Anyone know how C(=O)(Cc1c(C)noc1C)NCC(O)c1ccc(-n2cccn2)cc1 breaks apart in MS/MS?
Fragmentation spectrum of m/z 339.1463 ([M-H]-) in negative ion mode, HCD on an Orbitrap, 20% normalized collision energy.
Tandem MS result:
41.9983 | 22; 82.0298 | 8; 97.0296 | 6; 98.0612 | 16; 112.0405 | 69; 126.0562 | 43; 144.0457 | 25; 154.0511 | 6; 171.0565 | 6; 187.0515 | 4; 195.0778 | 31; 200.0833 | 13; 280.1097 | 7; 298.1203 | 24; 339.1465 | 100
